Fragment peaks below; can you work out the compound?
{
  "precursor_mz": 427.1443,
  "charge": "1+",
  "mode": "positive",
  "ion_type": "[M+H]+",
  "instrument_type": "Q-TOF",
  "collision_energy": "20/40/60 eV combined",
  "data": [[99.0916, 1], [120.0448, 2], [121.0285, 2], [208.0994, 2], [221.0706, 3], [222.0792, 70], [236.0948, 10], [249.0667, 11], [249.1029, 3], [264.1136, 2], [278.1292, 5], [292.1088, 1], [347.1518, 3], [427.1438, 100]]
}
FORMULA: C21H22N4O4S
SMILES: CS(=O)(=O)N1CCCN(C(=O)c2ccc(-n3cnc4ccccc4c3=O)cc2)CC1
